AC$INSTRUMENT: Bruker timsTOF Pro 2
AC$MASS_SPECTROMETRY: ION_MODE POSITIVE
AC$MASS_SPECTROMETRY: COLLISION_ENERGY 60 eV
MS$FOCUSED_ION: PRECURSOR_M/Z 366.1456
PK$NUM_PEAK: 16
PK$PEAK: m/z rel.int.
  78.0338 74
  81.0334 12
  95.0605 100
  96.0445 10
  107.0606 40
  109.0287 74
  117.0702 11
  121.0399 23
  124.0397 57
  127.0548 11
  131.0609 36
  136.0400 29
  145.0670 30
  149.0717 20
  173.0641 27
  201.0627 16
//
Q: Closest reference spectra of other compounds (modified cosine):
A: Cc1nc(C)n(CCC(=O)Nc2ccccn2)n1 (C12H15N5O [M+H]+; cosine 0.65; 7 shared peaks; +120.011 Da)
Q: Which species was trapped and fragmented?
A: [M+H]+
Q: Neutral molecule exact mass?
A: 365.1376
Q: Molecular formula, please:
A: C20H19N3O4
Q: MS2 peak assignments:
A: 109.0287 C6H5O2+, 95.0605 C5H7N2+, 78.0338 C5H4N+
Q: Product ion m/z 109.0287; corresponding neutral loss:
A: C14H15N3O2
Q: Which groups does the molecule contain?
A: amide; benzene ring; pyridine; furan
Q: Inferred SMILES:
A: O=C(CCNC(=O)c1occc1COc1ccccc1)Nc1ccccn1
